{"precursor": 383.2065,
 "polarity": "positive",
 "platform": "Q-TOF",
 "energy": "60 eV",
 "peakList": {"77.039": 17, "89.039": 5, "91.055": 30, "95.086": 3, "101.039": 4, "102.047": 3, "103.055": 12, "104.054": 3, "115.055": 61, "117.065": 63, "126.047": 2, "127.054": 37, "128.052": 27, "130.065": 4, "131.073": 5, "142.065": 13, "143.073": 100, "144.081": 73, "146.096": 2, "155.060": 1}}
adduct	[M+H]+
neutral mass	382.1980
formula	C19H25F3N4O
diagnostic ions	91.055 = benzyl/tropylium
smiles	C1CCCC(CNC(C)c2ccccc2-n2ccnn2)C1OCC(F)(F)F
name	{1-[2-(1H-1,2,3-triazol-1-yl)phenyl]ethyl}({[2-(2,2,2-trifluoroethoxy)cyclohexyl]methyl})amine
